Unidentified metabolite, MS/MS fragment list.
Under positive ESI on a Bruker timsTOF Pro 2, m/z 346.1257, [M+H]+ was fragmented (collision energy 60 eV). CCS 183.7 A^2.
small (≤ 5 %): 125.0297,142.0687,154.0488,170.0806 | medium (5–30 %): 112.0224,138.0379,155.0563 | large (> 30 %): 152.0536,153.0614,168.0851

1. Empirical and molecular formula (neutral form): C14H23N3O3S2
2. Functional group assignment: urea; thiazole
3. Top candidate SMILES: CC(NC(=O)NC1CCS(=O)(=O)C1)c1nc(C(C)(C)C)cs1
